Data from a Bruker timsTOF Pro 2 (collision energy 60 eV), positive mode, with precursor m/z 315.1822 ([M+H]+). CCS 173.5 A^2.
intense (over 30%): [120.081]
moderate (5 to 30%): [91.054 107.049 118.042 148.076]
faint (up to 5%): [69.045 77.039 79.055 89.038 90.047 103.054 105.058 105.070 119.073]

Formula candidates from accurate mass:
C17H22N4O2 (+2.1 ppm), C11H24F2N4O4 (-5.2 ppm), C12H28FN2O4P (-6.8 ppm); 28 CHNOPSFCl formulas within 10 ppm
Determine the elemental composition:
C17H22N4O2
Proper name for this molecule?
4-{[(4R)-2-(1H-imidazol-2-yl)-4-methoxypyrrolidin-1-yl]methyl}-N-methylbenzamide
Structure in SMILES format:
C1(OC)CC(c2ncc[nH]2)N(Cc2ccc(C(=O)NC)cc2)C1
